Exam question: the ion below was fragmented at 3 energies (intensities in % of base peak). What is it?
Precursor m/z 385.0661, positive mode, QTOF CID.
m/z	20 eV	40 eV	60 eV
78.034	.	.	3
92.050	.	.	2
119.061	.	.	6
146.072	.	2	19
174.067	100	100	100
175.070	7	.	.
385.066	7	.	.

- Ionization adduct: [M+H]+
- Predicted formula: C18H17BrN4O
- Elucidated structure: Cc1cc(C)n2ncc(C(=O)NC3CC3c3ccc(Br)cc3)c2n1
